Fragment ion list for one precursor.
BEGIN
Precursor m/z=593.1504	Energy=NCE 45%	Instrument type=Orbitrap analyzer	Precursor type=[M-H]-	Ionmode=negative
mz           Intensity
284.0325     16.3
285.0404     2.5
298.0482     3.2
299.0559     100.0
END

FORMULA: C27H30O15
CLASS: Flavonoids
SMILES: COc1cc(-c2cc(=O)c3c(O)cc(OC4OC(CO)C(O)C(O)C4OC4OCC(O)(CO)C4O)cc3o2)ccc1O
NAME: 3'-Methoxyapiin
REPORTED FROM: Apium graveolens
